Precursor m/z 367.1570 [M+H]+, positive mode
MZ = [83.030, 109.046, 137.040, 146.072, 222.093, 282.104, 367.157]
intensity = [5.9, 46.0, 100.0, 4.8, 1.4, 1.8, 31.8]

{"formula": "C20H19FN4O2", "diagnostic_ions": "109.046 = fluorobenzyl", "smiles": "n1cnc(C2COCCN2C(=O)c2cccc(F)c2C)n1-c1ccccc1", "instrument": "Bruker timsTOF Pro 2", "collision_energy": "20/40/60 eV combined", "ccs": "182.6"}
